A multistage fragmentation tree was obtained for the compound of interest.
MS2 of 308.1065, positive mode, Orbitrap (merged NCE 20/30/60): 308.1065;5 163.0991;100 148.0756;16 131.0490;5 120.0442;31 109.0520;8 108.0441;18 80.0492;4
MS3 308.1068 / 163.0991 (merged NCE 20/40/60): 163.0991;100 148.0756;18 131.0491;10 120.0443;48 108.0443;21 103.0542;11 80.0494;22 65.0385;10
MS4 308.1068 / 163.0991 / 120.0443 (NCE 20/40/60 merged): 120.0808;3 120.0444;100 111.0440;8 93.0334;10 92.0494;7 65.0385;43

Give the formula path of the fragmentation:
C14H18N3O3S+, minus C4H5N2O2S gives C10H13NO+, minus C3H7 gives C7H6NO+
1. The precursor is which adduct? [M+H]+
2. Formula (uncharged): C14H17N3O3S
3. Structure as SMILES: CCC1CN(S(=O)(=O)c2cn(C)cn2)c2ccccc2O1
